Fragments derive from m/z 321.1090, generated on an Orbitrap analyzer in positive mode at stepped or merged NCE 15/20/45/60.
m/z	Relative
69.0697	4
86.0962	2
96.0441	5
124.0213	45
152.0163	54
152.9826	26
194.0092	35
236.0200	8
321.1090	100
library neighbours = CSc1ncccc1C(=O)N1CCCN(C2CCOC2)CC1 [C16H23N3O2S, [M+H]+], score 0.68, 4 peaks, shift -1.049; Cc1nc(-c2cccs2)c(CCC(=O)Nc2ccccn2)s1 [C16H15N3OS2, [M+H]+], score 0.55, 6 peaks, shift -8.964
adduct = [M+H]+
candidate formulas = C16H20N2OS2 (+0.1 ppm), C13H16ClF3N4 (+0.5 ppm), C11H13ClN10 (+1.3 ppm), C18H15F3O2 (-2.2 ppm), C13H13FN6O3 (-5.0 ppm); 35 CHNOPSFCl formulas within 5 ppm
formula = C16H20N2OS2
smiles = Cc1nc(-c2cccs2)c(CCC(=O)NC2CCCC2)s1
